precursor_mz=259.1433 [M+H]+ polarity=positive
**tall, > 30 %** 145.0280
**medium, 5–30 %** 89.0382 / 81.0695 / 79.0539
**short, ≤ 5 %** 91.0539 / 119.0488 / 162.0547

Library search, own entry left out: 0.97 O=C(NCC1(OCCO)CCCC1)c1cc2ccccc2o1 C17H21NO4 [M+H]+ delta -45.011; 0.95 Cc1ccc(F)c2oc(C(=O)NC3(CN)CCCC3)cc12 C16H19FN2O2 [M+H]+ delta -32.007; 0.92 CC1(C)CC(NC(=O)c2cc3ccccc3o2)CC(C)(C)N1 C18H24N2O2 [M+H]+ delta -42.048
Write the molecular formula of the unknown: C15H18N2O2
Suggested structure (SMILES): NCC1CCCC1NC(=O)c1cc2ccccc2o1
Which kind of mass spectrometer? Orbitrap ID-X
Collision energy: 60% (normalized)
